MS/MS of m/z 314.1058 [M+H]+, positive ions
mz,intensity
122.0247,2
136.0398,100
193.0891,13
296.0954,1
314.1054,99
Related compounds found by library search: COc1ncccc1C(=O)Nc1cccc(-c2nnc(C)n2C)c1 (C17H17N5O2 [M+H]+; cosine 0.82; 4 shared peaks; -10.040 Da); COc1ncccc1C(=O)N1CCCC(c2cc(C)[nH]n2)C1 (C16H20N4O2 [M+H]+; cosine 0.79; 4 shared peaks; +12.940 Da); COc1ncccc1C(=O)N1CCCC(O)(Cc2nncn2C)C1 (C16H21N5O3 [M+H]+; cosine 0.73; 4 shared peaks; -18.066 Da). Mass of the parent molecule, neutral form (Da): 313.0975. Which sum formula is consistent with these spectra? C15H12FN5O2. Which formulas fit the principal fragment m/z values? 136.0398 C7H6NO2+. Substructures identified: amide; methoxy; benzene ring; pyridine; aryl fluoride. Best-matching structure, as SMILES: n1cccc(C(=O)Nc2cc(-c3nc[nH]n3)ccc2F)c1OC. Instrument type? Bruker timsTOF Pro 2. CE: 20 eV. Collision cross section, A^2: 175.5.
